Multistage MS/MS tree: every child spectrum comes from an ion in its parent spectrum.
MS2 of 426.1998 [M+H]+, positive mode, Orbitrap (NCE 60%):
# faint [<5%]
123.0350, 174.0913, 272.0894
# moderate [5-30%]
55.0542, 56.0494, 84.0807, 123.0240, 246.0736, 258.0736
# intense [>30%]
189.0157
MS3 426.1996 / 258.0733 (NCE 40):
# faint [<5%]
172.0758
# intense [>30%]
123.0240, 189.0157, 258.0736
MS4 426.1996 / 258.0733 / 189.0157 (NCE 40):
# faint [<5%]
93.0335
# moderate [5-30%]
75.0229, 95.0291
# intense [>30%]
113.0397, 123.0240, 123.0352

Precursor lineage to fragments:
C21H27F3N3O3+, minus C9H16N2O gives C12H11F3NO2+, minus C4H7N gives C8H4F3O2+
{"formula": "C21H26F3N3O3", "name": "1-(CYCLOPROPYLMETHYL)-3-{4-[2-(TRIFLUOROMETHOXY)BENZOYL]-1,4-DIAZEPAN-1-YL}PYRROLIDIN-2-ONE", "smiles": "O=C(c1ccccc1OC(F)(F)F)N1CCCN(C2CCN(CC3CC3)C2=O)CC1"}
